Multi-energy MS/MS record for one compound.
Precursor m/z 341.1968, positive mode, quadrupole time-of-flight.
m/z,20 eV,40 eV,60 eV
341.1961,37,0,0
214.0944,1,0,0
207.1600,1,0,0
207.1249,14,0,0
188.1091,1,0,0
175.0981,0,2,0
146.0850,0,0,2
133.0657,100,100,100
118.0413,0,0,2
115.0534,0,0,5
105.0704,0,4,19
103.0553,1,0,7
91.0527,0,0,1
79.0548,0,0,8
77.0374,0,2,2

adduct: [M+H]+
formula: C19H24N4O2
smiles: COC1CC(c2nc(C3CC3)n[nH]2)N(Cc2ccc3c(c2)CCO3)C1
